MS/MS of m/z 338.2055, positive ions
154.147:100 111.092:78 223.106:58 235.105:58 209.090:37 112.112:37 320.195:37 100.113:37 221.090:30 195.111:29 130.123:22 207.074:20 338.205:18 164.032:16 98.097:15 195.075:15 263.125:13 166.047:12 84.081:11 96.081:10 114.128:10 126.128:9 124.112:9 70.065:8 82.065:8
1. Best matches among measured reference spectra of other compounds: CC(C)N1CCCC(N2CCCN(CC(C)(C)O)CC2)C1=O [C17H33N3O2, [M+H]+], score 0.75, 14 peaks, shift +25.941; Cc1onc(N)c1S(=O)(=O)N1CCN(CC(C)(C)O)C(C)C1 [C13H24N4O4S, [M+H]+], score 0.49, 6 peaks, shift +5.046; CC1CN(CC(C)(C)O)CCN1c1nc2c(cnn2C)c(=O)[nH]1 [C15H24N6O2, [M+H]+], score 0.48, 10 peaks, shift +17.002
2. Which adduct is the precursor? [M+H]+
3. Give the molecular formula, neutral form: C15H26F3N3O2
4. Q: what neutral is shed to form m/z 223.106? C6H13NO
5. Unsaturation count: 3
6. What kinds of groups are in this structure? lactam; alcohol; tertiary amine; trifluoromethyl
7. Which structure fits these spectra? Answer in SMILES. CC(C)(O)CN1CCCN(C2CCN(CC(F)(F)F)C2=O)CC1
8. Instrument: Bruker timsTOF Pro 2
9. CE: 40 eV
10. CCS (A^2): 169.1
